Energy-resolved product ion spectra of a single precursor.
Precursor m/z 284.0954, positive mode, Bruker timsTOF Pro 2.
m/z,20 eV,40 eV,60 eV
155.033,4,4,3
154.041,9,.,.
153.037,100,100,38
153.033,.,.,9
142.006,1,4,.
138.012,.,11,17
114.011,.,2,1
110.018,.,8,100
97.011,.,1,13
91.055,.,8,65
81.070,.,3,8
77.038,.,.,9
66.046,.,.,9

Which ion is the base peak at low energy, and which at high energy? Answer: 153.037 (C8H9OS+) and 110.018 (C6H6S+), respectively.
adduct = [M+H]+
fragments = 153.037 C8H9OS+, 138.012 C7H6OS+, 110.018 C6H6S+, 97.011 C5H5S+
formula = C13H17NO4S
smiles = CCc1sc(C(=O)N2CCOCC2C(=O)O)cc1C
